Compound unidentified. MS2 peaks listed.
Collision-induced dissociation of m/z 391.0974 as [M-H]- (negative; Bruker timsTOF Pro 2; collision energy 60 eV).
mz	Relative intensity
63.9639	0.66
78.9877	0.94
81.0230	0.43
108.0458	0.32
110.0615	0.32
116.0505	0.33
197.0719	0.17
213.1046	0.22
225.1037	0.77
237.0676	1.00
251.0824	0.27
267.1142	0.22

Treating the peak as [M-H]- leaves a neutral of 391.0974 + 1.0073 = 392.1047 Da.
Formula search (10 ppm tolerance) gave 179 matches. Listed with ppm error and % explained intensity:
C11H20N8O4S2 -0.6 ppm, 100%
C18H20N2O6S +1.2 ppm, 100%
C11H17F5N6O2S -1.8 ppm, 100%
C19H16N6O2S -2.2 ppm, 100%
While C18H20N2O6S and C11H20N8O4S2 explain an equal share of the peaks, the assignment goes to C18H20N2O6S (+1.2 ppm, RDBE 10).
So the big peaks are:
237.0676 C14H9N2O2-, loss of C4H10O4S
116.0505 C8H6N-, loss of C10H13NO6S
110.0615 C6H8NO-, loss of C12H11NO5S
78.9877 CH3O2S-, loss of C17H16N2O4
63.9639 O2S-, loss of C18H19N2O4
Here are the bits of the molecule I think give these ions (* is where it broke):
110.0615 *NCc1cc(*)c(C)o1
78.9877 *S(C)(=O)=O
Spectrum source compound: Cc1oc(CNC(=O)c2ccc3c(c2)CC(C)N3S(C)(=O)=O)cc1C(=O)O, C18H20N2O6S.
